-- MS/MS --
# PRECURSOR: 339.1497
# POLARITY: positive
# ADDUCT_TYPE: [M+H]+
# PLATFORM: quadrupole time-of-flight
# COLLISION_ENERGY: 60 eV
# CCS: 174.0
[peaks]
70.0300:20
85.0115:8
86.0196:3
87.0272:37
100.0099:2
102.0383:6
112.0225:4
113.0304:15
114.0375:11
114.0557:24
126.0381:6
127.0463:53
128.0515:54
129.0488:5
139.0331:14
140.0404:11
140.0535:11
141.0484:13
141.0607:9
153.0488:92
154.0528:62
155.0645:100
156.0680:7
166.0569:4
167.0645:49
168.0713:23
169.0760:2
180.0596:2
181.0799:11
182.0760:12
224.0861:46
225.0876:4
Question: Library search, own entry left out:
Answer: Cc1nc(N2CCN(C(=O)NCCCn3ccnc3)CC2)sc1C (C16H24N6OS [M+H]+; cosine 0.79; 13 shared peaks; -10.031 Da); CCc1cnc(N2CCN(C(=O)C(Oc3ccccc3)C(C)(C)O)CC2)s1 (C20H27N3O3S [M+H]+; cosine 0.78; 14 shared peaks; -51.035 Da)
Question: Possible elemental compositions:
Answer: C11H21F2N6O2P (-2.2 ppm), C15H22N4O3S (+3.4 ppm), C9H23N8O2PS (+6.5 ppm); 50 CHNOPSFCl formulas within 10 ppm
Question: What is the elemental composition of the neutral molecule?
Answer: C15H22N4O3S
Question: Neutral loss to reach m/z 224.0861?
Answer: C5H9NO2
Question: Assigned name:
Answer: 1-[4-(4,5-dimethyl-1,3-thiazol-2-yl)piperazin-1-yl]-2-(morpholin-4-yl)ethane-1,2-dione
Question: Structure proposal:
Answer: Cc1nc(N2CCN(C(=O)C(=O)N3CCOCC3)CC2)sc1C
